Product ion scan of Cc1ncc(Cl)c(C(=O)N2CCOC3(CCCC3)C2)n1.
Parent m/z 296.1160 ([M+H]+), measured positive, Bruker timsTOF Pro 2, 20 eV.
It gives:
198.043|1.000 (C8H9ClN3O+)
216.054|0.576 (C8H11ClN3O2+)
296.117|0.230 (C14H19ClN3O2+)
81.071|0.141 (C6H9+)
124.113|0.128 (C8H14N+)
199.042|0.093
278.106|0.064 (C14H17ClN3O+)
154.017|0.024 (C6H5ClN3+)
79.055|0.024 (C6H7+)
173.012|0.023
127.006|0.021 (C5H4ClN2+)
